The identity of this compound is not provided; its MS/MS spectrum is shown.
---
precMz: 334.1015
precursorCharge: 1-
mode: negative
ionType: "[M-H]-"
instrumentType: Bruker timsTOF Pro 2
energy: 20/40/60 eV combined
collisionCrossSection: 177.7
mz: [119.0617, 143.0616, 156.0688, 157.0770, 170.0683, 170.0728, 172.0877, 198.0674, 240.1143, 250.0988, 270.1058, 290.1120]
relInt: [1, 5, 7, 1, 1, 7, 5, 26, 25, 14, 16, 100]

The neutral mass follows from [M-H]- as 334.1015 + 1.0073 = 335.1088 Da.
Even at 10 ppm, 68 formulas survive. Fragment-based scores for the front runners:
C17H19FNO3P +0.4 ppm, 97%
C16H15F2N3O3 +1.9 ppm, 100%
C14H20F2NO4P -3.1 ppm, 100%
C16H18FN3O2S -4.8 ppm, 99%
C10H16F2N7O2P +5.0 ppm, 100%
Parsimony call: C16H15F2N3O3 (+1.9 ppm, RDBE 10) beats C14H20F2NO4P, which covers the fragments equally but needs more heteroatom kinds.
Observed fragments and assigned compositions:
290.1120 C15H14F2N3O-, loss of carbon dioxide (CO2)
250.0988 C15H12N3O-, loss of CH2F2O2
240.1143 C14H14N3O-, loss of C2F2O2
198.0674 C11H8N3O-, loss of C5H6F2O2
172.0877 C10H10N3-, loss of C6H4F2O3
170.0728 C10H8N3-, loss of C6H6F2O3
143.0616 C9H7N2-, loss of C7H7F2NO3
Annotated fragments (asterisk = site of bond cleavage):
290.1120 *c1ccn(-c2cccc(CNC(=O)C3C(C)C3(F)F)c2)n1
172.0877 *NCc1cccc(-n2ccc(*)n2)c1
170.0728 *NCc1cccc(-n2ccc(*)n2)c1
143.0616 *c1cccc(-n2ccc(*)n2)c1
The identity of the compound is CC1C(C(=O)NCc2cccc(-n3ccc(C(=O)O)n3)c2)C1(F)F, formula C16H15F2N3O3.
Remember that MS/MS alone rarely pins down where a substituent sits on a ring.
